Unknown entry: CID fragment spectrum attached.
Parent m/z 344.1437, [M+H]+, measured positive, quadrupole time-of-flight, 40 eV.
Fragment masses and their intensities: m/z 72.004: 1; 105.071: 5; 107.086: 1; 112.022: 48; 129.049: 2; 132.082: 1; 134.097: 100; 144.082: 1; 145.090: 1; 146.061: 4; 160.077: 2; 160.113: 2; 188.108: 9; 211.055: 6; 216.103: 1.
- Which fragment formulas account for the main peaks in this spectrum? 188.108 C12H14NO+; 146.061 C9H8NO+; 134.097 C9H12N+; 112.022 C5H6NS+; 105.071 C8H9+
- Proposed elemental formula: C18H21N3O2S
- Which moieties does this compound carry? amide, lactam, benzene ring, thiazole
- Output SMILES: Cc1csc(CNC(=O)C2CC(=O)N(c3cccc(C)c3C)C2)n1
